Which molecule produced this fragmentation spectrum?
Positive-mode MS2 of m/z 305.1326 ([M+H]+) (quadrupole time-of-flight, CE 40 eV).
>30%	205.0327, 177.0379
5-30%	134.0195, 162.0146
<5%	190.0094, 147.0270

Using [M+H]+, the arithmetic 305.1326 - 1.0073 gives 304.1253 Da for M.
Taking C16H20N2O2S from the 42 candidates at 10 ppm (+2.5 ppm error, RDBE 8).
The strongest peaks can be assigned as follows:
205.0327 C11H9O2S+, loss of C5H12N2
177.0379 C10H9OS+, loss of C6H12N2O
162.0146 C9H6OS+, loss of C7H15N2O
134.0195 C8H6S+, loss of C8H15N2O2
Answer: C16H20N2O2S, COc1ccc2sc(C(=O)N3CCC(N)CC3)c(C)c2c1
